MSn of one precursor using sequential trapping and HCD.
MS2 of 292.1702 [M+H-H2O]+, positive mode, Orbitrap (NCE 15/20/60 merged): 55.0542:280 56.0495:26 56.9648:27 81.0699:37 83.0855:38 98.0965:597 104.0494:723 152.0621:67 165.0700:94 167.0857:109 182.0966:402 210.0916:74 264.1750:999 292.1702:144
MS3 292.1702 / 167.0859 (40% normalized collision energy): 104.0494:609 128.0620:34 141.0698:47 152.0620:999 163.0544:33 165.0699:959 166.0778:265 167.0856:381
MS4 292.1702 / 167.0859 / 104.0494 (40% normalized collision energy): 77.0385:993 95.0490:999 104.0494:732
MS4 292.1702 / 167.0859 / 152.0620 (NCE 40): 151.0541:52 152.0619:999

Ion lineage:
C20H22NO+, minus C7H11NO gives C13H11+, minus CH3 gives C12H8+
{"formula": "C20H23NO2", "smiles": "O=C(NC1CCCCC1)C(O)(c1ccccc1)c1ccccc1", "name": "Benzenamine, N-cyclohexyl-alpha-hydroxy-alpha-phenyl-"}
